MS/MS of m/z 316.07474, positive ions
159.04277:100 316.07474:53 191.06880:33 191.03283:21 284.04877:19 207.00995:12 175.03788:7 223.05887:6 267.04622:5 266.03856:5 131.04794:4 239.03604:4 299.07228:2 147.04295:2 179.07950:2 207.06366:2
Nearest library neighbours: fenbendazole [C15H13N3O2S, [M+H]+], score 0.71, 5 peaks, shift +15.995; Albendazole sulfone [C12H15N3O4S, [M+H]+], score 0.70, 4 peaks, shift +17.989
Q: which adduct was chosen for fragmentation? [M+H]+
Based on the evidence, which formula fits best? C15H13N3O3S
Formula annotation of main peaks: 284.04877 C14H10N3O2S+; 191.06880 C9H9N3O2+; 159.04277 C8H5N3O+
Observed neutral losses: CH4O (methanol) to 284.04877
Q: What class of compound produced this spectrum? Benzimidazoles
Which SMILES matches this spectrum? COC(=O)Nc1nc2ccc([S+]([O-])c3ccccc3)cc2[nH]1
Instrument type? Orbitrap ID-X
Energy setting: NCE 20/45/60 merged
